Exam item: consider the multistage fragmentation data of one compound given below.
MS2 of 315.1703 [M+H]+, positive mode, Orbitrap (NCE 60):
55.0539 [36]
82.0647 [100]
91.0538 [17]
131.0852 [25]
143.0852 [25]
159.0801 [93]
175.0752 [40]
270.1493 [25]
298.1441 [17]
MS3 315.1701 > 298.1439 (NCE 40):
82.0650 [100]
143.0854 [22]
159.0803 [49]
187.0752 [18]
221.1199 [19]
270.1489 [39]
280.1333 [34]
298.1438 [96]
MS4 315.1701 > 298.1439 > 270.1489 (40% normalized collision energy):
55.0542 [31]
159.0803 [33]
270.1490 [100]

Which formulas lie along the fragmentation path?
C18H23N2O3+ -(H3N)-> C18H20NO3+ -(CO)-> C17H20NO2+
- Anyone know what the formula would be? C18H22N2O3
- Predicted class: Phenylpropanoids and polyketides / Coumarins and derivatives
- Structure, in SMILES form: Cc1ccc2c(CN3CCC(C(N)=O)CC3)cc(=O)oc2c1C
